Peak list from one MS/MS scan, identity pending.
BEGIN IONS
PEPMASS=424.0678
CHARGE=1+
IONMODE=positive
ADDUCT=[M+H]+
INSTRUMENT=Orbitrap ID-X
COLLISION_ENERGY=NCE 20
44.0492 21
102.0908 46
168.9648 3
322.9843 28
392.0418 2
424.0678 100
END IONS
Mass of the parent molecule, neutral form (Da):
423.0616
Major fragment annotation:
322.9843 C13H12BrN2OS+, 102.0908 C5H12NO+, 44.0492 C2H6N+
Top-ranked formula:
C18H22BrN3O2S
Detected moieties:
methoxy, tertiary amine, thioether, benzene ring, pyrimidine, aryl bromide
Deduced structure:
COCCCN1CCc2[nH]c(SCc3cccc(Br)c3)nc(=O)c2C1
